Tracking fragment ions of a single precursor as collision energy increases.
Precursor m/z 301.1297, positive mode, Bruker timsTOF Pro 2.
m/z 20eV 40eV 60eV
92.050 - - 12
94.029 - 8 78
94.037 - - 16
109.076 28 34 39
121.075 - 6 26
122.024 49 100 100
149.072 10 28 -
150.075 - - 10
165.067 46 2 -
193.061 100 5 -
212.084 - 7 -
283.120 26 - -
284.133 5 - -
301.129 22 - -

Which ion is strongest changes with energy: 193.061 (C9H9N2O3+) at the low end, 122.024 (C6H4NO2+) at the high end.
{"adduct": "[M+H]+", "formula": "C15H16N4O3", "smiles": "Cc1ccnc(NC(=O)CN(C)C(=O)c2ccc(O)nc2)c1"}
